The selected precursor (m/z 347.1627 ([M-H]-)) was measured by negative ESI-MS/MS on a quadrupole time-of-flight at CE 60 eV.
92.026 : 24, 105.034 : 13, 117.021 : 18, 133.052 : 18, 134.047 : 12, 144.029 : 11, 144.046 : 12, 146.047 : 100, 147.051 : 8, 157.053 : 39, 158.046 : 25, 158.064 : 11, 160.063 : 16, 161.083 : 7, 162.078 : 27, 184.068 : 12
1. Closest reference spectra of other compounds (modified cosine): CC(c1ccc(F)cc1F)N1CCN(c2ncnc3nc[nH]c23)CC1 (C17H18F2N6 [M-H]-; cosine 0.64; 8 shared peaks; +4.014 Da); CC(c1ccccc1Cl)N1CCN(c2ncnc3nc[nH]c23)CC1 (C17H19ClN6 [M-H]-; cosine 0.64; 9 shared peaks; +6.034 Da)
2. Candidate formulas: C19H20N6O (+0.3 ppm), C21H23F3O (-0.4 ppm), C21H29ClS (+6.1 ppm), C10H23F3N6O4 (-9.5 ppm); 53 CHNOPSFCl formulas within 10 ppm
3. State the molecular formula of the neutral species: C19H20N6O
4. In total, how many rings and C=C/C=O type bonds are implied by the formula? 13
5. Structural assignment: COc1ccc2[nH]cc(C3CCN(c4ncnc5[nH]ncc45)CC3)c2c1
